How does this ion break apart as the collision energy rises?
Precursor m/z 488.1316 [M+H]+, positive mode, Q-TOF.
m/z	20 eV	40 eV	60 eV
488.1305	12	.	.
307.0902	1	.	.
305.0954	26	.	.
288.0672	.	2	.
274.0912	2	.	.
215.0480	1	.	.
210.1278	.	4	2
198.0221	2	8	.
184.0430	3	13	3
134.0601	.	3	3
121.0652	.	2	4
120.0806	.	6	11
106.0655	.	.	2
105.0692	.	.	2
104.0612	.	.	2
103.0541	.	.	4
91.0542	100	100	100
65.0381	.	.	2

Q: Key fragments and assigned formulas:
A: 305.0954 C15H17N2O3S+; 184.0430 C8H10NO2S+; 120.0806 C8H10N+; 91.0542 C7H7+
Q: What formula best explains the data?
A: C23H25N3O5S2
Q: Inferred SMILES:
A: Cc1ccc(S(=O)(=O)NCc2ccccc2)cc1C(=O)NC(C)c1ccc(S(N)(=O)=O)cc1
